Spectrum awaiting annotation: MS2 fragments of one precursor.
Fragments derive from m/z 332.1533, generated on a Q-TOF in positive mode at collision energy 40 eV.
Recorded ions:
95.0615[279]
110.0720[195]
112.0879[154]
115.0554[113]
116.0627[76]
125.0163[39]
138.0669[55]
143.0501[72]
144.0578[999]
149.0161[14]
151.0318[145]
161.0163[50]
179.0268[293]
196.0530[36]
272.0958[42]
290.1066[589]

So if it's [M+H]+, the molecule itself is 332.1533 - 1.0073 = 331.1460 Da.
Searched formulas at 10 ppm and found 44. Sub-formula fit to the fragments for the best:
C18H22ClN3O +2.7 ppm, 100%
C17H22N3O2P +3.2 ppm, 100%
C16H18FN5O2 +4.7 ppm, 100%
C11H19ClFN9 +7.3 ppm, 98%
C19H17N5O +8.2 ppm, 97%
Fragment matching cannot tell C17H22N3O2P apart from C18H22ClN3O; the correct formula is C18H22ClN3O (+2.7 ppm, RDBE 9).
Fragment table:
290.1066 C15H17ClN3O+, loss of propene (C3H6)
179.0268 C10H8ClO+, loss of C8H15N3
151.0318 C9H8Cl+, loss of C9H15N3O
143.0501 C10H7O+, loss of C8H16ClN3
116.0627 C9H8+, loss of C9H15ClN3O
115.0554 C9H7+, loss of C9H16ClN3O
112.0879 C5H10N3+, loss of C13H13ClO
110.0720 C5H8N3+, loss of C13H15ClO
95.0615 C5H7N2+, loss of C13H16ClNO
Interpreted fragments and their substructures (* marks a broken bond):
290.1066 *n1nc(C)c(NC(=O)C2CC2c2cccc(Cl)c2)c1C
179.0268 *C(=O)C1CC1c1cccc(Cl)c1
151.0318 *C1CC1c1cccc(Cl)c1
143.0501 *C(=O)C1CC1c1cccc(*)c1
Pretty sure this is 2-(3-chlorophenyl)-N-[3,5-dimethyl-1-(propan-2-yl)-1H-pyrazol-4-yl]cyclopropane-1-carboxamide, C18H22ClN3O, SMILES Cc1nn(C(C)C)c(C)c1NC(=O)C1CC1c1cccc(Cl)c1.
